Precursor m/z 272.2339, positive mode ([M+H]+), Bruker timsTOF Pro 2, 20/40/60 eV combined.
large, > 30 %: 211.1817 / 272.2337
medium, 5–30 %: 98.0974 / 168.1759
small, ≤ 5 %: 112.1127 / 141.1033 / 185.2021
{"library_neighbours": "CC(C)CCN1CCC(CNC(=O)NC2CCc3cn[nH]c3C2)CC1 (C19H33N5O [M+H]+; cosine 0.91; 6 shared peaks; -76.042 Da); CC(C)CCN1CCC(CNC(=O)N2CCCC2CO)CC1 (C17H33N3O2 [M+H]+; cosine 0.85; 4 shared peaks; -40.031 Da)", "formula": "C14H29N3O2", "fragments": "211.1817 C12H23N2O+, 168.1759 C11H22N+, 98.0974 C6H12N+", "smiles": "CC(C)CCN1CCC(CNC(=O)NCCO)CC1"}
